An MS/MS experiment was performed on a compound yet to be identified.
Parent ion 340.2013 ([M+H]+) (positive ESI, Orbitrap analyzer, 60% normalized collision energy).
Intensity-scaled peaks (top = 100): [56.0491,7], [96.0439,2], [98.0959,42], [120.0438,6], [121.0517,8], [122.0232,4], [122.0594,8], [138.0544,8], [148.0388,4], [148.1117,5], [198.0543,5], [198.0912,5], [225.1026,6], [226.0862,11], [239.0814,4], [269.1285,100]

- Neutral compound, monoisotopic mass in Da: 339.1947
- What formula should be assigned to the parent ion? C20H26N3O2+
- Main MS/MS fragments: 269.1285 C16H17N2O2+, 226.0862 C14H12NO2+, 98.0959 C6H12N+
- Note: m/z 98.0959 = C6H12N+
- Mass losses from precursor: C4H9N (pyrrolidine) to 269.1285
- Deduce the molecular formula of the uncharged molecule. C20H25N3O2
- DBE: 10
- Please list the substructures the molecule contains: amide; tertiary amine; benzene ring; pyridine; pyrrolidine
- Name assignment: N-(4-ETHYLPHENYL)-6-OXO-1-[2-(PYRROLIDIN-1-YL)ETHYL]-1,6-DIHYDROPYRIDINE-3-CARBOXAMIDE
- Annotation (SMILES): CCc1ccc(NC(=O)c2ccc(=O)n(CCN3CCCC3)c2)cc1
